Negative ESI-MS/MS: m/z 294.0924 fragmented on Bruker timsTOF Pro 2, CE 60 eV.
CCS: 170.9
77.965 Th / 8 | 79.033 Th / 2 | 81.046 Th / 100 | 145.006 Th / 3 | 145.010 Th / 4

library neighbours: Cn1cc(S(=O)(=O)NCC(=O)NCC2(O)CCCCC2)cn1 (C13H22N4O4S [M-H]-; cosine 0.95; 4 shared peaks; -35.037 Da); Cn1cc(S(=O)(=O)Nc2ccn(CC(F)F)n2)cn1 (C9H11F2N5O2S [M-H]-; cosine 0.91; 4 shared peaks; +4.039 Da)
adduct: [M-H]-
formula: C13H17N3O3S
precursor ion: C13H16N3O3S-
fragments: 145.010 C4H5N2O2S-; 81.046 C4H5N2-; 77.965 NO2S-
groups: alcohol; sulfonamide; benzene ring; pyrazole
smiles: c1ccccc1CC(O)CNS(=O)(=O)c1cnn(C)c1
